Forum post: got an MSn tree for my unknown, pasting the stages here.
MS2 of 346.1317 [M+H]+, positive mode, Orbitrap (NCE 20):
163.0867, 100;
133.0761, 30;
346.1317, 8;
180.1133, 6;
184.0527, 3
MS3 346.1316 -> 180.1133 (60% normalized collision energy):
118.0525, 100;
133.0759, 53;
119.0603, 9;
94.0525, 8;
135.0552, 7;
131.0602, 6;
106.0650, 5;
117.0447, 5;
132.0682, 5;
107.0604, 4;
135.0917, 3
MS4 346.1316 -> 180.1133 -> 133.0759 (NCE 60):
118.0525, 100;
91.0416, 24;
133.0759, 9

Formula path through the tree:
C18H21ClN3O2+ -(C9H7ClO)-> C9H14N3O+ -(CH5NO)-> C8H9N2+
Determine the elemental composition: C18H20ClN3O2. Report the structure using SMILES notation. n1cccnc1C1(NC(=O)CCc2cccc(Cl)c2)CCOCC1.
